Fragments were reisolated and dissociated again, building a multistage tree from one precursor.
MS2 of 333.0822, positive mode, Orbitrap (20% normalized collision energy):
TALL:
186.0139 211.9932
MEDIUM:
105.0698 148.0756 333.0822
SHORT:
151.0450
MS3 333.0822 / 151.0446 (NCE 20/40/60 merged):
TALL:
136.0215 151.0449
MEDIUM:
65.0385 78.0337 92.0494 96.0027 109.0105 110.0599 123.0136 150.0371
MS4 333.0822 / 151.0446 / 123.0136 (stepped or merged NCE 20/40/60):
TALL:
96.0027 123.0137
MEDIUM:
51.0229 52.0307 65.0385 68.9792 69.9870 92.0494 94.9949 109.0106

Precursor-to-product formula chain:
C17H18ClN2OS+, minus C9H9ClNO gives C8H9NS+, minus C2H4 gives C6H5NS+
- Ionized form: [M+H]+
- Which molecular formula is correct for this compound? C17H17ClN2OS
- Which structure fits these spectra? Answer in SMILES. CCn1c(C(=O)NCCc2ccccc2)cc2sc(Cl)cc21
